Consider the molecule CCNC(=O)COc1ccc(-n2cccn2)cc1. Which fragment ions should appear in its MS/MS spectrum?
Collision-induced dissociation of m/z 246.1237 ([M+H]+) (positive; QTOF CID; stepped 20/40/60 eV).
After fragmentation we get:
246.1243, 100; 173.0718, 65; 160.0639, 58; 161.0715, 36; 201.0668, 31; 131.0610, 25; 159.0557, 16; 145.0765, 12; 104.0501, 10; 133.0531, 9; 116.0506, 8; 143.0610, 7
CCS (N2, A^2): 162.1
